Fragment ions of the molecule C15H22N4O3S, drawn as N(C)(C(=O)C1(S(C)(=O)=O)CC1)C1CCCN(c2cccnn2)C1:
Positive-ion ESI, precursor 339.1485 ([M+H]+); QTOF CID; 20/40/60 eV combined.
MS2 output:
81.0456:3 = C4H5N2+
107.0611:3 = C6H7N2+
108.0561:24 = C5H6N3+
120.0562:9 = C6H6N3+
133.0661:2 = C9H9O+
134.0718:24 = C7H8N3+
162.1033:72 = C9H12N3+
339.1501:100 = C15H23N4O3S+
Collision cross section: 172.5
